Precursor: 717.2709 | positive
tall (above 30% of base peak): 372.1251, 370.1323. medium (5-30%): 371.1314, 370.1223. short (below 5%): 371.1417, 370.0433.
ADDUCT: [2M+Na]+
NEUTRAL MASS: 347.1401
FORMULA: C18H22ClN3O2
INSTRUMENT: Bruker timsTOF Pro 2
COLLISION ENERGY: stepped 20/40/60 eV
CCS: 251.6
